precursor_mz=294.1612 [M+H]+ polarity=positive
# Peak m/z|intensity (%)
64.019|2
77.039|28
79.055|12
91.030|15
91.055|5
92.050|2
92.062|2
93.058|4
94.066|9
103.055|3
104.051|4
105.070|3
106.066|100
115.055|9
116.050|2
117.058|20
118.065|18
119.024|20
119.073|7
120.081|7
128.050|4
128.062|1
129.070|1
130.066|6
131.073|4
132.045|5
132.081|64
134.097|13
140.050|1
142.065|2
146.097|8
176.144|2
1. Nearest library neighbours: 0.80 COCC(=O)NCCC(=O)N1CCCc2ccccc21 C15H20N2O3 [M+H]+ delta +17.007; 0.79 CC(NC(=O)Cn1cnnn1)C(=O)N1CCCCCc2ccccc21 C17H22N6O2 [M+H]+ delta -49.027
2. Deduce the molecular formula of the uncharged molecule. C18H19N3O
3. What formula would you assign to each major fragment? 146.097 C10H12N+; 119.024 C6H3N2O+; 117.058 C8H7N+; 115.055 C9H7+; 106.066 C7H8N+; 91.030 C5H3N2+; 79.055 C6H7+; 77.039 C6H5+
4. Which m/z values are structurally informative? 77.039 = phenyl
5. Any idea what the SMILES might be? CCC1(CC)CN(C(=O)c2cc(C#N)c[nH]2)c2ccccc21
6. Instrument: Bruker timsTOF Pro 2
7. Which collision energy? 60 eV
8. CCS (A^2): 175.1
